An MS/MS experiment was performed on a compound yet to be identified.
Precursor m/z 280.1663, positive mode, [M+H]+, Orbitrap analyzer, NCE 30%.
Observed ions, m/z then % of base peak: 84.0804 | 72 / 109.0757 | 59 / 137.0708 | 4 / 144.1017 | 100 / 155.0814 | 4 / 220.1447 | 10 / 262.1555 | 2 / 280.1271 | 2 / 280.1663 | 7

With [M+H]+ as the ion type, we get M = 280.1663 - 1.0073 = 279.1590.
5 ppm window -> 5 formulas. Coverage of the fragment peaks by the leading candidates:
C11H22FN3O4 -1.5 ppm, 69%
C14H21N3O3 +2.6 ppm, 95%
C12H26NO4P -3.3 ppm, 69%
C12H23F2N3S +3.4 ppm, 52%
C13H26ClNO3 -3.9 ppm, 69%
Fragment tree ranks C14H21N3O3 first (+2.6 ppm, RDBE 6).
Peak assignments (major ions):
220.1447 C12H18N3O+, loss of acetic acid (C2H4O2)
144.1017 C7H14NO2+, loss of C7H8N2O
137.0708 C7H9N2O+, loss of C7H13NO2
109.0757 C6H9N2+, loss of C8H13NO3
84.0804 C5H10N+, loss of C9H12N2O3; tetrahydropyridinium (piperidine type)
Each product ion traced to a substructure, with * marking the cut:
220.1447 *C1CCCCN1C(=O)Cc1c(C)n[nH]c1C
144.1017 *N1CCCCC1CC(=O)O
137.0708 *C(=O)Cc1c(C)n[nH]c1C
109.0757 *Cc1c(C)n[nH]c1C
Our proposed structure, Cc1n[nH]c(C)c1CC(=O)N1CCCCC1CC(=O)O, matches the formula C14H21N3O3.
